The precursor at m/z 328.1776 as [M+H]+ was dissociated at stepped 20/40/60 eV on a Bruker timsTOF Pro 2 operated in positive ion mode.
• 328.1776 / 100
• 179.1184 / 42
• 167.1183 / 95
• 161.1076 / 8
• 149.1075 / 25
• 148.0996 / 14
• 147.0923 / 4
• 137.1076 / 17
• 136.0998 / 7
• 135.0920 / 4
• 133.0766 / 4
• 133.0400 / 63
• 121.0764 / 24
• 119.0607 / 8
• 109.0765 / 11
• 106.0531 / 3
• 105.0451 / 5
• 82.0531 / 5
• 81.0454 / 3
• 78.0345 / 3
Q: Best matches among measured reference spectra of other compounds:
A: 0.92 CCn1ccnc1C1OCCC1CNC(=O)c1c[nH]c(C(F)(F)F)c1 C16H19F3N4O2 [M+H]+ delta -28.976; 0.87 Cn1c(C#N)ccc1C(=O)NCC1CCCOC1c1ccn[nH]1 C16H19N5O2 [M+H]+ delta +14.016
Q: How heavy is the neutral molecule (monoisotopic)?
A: 327.1695
Q: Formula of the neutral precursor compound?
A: C17H21N5O2
Q: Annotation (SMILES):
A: CCn1ccnc1C1OCCC1CNC(=O)c1cc(C#N)[nH]c1C
